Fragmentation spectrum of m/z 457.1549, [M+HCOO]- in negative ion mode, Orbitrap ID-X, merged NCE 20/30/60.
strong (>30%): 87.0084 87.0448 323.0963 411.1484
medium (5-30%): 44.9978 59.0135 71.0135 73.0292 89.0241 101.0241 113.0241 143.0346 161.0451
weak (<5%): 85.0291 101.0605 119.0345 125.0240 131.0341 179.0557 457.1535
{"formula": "C16H28O12", "class": "Organooxygen compounds / Carbohydrates and carbohydrate conjugates", "smiles": "CC(C)C(=O)OCC1OC(OC2OC(CO)C(O)C(O)C2O)C(O)C(O)C1O"}
